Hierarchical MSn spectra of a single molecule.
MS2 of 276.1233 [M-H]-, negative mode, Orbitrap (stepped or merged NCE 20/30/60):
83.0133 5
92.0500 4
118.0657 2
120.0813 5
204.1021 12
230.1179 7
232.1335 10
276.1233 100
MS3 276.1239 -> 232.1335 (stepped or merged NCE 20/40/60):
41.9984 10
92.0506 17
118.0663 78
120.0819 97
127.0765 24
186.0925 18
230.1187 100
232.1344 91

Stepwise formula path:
C15H18NO4- -(CO2)-> C14H18NO2-
Question: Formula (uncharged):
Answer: C15H19NO4
Question: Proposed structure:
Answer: CCOC1CC1C(=O)Nc1ccc(CCC(=O)O)cc1
